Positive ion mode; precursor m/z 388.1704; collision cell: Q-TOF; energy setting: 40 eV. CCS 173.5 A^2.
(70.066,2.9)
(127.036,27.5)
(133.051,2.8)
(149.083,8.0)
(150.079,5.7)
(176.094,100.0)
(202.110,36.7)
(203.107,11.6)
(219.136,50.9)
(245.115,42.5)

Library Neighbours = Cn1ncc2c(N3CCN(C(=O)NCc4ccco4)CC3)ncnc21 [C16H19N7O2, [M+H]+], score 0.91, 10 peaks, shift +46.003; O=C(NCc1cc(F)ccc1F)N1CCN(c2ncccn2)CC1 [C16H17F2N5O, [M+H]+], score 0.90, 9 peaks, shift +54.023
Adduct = [M+H]+
Formula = C18H19F2N7O
Precursor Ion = C18H20F2N7O+
Smiles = Cn1ncc2c(N3CCN(C(=O)NCc4ccc(F)cc4F)CC3)ncnc21
